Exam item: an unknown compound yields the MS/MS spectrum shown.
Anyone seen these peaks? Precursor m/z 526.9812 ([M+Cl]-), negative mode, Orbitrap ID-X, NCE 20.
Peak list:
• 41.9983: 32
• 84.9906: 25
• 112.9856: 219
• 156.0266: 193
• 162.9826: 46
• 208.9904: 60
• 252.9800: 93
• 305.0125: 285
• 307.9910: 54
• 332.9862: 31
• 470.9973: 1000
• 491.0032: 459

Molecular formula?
C17H9ClF8N2O4
Identity:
Novaluron
Suggested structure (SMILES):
O=C(NC(=O)c1c(F)cccc1F)Nc1ccc(OC(F)(F)C(F)OC(F)(F)F)c(Cl)c1
